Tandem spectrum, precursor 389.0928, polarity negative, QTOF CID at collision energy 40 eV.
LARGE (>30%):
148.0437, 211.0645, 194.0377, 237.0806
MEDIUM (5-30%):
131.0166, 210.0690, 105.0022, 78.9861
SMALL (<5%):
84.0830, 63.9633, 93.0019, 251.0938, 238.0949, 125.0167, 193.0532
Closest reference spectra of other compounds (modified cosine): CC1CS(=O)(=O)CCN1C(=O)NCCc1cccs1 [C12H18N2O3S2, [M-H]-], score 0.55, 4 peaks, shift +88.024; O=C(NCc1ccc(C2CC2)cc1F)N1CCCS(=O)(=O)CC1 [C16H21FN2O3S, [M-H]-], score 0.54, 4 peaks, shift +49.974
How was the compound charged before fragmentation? [M+HCOO]-
Formulas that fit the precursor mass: C19H12F4N2 (+2.7 ppm), C15H21ClN2O3S (-4.5 ppm), C13H15ClF2N6O (-5.2 ppm); 93 CHNOPSFCl formulas within 10 ppm
Which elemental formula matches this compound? C15H21ClN2O3S
Annotate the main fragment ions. 210.0690 C11H13ClNO-; 194.0377 C10H9ClNO-; 148.0437 C5H10NO2S-; 131.0166 C5H7O2S-; 105.0022 C3H5O2S-
Connectivity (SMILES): CC1CS(=O)(=O)CCN1C(=O)NCCCc1cccc(Cl)c1
